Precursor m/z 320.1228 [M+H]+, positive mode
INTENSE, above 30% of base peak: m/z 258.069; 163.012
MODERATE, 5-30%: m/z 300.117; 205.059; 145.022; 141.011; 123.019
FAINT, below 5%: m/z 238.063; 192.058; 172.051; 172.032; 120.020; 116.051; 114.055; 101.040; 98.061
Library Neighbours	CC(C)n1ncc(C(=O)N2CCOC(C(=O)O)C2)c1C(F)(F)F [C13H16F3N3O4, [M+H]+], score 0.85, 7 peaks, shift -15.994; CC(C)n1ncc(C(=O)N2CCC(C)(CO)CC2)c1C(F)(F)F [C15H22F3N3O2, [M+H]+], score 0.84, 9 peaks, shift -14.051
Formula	C13H16F3N3O3
Name	1-[1-(propan-2-yl)-5-(trifluoromethyl)-1H-pyrazole-4-carbonyl]pyrrolidine-3-carboxylic acid
Smiles	CC(C)n1ncc(C(=O)N2CCC(C(=O)O)C2)c1C(F)(F)F
Instrument	Bruker timsTOF Pro 2
Collision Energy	40 eV
Ccs	168.8
